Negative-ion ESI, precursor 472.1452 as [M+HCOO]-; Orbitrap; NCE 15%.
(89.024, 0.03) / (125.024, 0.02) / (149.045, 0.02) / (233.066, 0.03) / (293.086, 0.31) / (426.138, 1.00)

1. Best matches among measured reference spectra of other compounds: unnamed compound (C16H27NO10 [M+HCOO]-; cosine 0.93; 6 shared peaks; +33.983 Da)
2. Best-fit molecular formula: C19H25NO10
3. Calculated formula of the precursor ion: C20H26NO12-
4. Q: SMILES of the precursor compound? O(CC1OC(Oc2c[nH]c3ccccc23)C(O)C(O)C1O)C1OCC(O)(CO)C1O
